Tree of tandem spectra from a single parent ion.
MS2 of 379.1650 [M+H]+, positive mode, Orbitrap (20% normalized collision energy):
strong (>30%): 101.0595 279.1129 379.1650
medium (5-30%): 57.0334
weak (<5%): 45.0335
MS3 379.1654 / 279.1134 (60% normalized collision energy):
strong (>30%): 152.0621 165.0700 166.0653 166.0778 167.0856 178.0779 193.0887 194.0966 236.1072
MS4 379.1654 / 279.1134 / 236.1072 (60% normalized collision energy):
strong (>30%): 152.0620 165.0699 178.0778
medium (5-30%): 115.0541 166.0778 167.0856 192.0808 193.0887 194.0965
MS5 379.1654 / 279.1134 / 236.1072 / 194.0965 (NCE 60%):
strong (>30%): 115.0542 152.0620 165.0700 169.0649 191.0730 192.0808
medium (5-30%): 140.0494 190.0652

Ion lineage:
C22H23N2O4+, minus C5H8O2 gives C17H15N2O2+, minus CHNO gives C16H14NO+, minus C2H2O gives C14H12N+
formula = C22H22N2O4
smiles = n12c(cc(OCC3COCCO3)nc1=O)-c1ccc(C#CC3CC3)cc1CC2
